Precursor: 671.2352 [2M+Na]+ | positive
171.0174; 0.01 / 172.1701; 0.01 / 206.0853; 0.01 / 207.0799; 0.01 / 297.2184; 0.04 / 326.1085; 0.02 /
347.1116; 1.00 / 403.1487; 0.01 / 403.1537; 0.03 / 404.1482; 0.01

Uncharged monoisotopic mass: 324.1222
Which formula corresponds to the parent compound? C17H16N4O3
Main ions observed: 347.1116 C17H16N4NaO3+
What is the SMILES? c1c(-c2ccco2)nn(-c2ccccc2)c1C(=O)NC(C)C(N)=O
Which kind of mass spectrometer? Bruker timsTOF Pro 2
Which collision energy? stepped 20/40/60 eV
Collision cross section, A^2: 257.1
